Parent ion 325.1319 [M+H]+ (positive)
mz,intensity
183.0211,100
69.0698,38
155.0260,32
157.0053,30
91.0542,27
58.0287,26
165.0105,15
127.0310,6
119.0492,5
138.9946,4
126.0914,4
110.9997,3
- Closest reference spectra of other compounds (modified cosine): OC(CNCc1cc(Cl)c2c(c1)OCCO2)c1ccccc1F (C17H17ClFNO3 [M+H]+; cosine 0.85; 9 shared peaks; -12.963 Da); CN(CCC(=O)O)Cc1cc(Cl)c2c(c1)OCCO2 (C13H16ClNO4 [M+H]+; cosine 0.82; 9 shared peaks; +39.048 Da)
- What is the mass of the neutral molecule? 324.1241
- State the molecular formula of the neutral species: C16H21ClN2O3
- Give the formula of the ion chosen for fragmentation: C16H22ClN2O3+
- For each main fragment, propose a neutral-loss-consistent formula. 183.0211 C9H8ClO2+, 165.0105 C9H6ClO+, 157.0053 C7H6ClO2+, 155.0260 C8H8ClO+, 127.0310 C7H8Cl+, 91.0542 C7H7+, 69.0698 C5H9+, 58.0287 C2H4NO+
- Deduced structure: CN(C(=O)NCc1cc(Cl)c2c(c1)OCCO2)C1CCCC1
- Which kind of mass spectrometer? Orbitrap ID-X
- CE: 60% (normalized)
